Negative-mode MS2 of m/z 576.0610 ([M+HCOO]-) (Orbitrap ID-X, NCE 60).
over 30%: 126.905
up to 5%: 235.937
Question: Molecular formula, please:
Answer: C21H21F3IN3O2
Question: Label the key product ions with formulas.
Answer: 126.905 I-
Question: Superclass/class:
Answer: Benzoic acids and derivatives
Question: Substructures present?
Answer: amide, alcohol, secondary amine, aniline nitrogen, benzene ring, piperidine, aryl fluoride
Question: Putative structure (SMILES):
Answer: O=C(c1ccc(F)c(F)c1Nc1ccc(I)cc1F)N1CC(O)(C2CCCCN2)C1
Question: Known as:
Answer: Cobimetinib
